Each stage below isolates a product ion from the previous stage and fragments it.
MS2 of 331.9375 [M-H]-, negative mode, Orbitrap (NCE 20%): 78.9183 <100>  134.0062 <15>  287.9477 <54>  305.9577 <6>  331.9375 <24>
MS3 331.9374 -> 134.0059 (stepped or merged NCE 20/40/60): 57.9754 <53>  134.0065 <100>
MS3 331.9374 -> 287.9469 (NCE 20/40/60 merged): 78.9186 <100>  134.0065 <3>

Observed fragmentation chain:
C14H7BrNO2S- -(CO2)-> C13H7BrNS-
- Elemental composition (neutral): C14H8BrNO2S
- Classification: Organoheterocyclic compounds > Benzothiazoles
- Identify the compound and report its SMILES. O=C(O)c1ccc2nc(-c3ccccc3Br)sc2c1
